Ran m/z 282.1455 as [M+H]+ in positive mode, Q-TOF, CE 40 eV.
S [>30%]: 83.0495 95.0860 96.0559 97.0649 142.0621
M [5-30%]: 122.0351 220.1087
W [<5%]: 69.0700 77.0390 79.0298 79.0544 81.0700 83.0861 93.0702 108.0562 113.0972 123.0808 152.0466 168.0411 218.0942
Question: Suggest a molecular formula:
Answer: C13H19N3O4
Question: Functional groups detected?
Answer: carboxylic acid; amide; pyrazole
Question: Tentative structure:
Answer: CC(C(=O)Nc1ccn(CC(=O)O)n1)C1CCOCC1
